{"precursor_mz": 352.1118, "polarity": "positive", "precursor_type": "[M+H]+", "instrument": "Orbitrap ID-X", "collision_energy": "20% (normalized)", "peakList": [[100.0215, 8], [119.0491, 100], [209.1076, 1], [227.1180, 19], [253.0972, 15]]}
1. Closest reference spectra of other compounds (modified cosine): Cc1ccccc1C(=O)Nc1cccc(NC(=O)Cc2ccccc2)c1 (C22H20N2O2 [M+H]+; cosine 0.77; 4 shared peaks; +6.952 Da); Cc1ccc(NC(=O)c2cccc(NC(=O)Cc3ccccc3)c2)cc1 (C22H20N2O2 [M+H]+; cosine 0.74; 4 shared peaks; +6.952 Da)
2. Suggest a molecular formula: C19H17N3O2S
3. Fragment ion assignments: 253.0972 C15H13N2O2+, 227.1180 C14H15N2O+, 119.0491 C8H7O+, 100.0215 C4H6NS+
4. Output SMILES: Cc1ccccc1C(=O)Nc1ccccc1NC(=O)Nc1cccs1
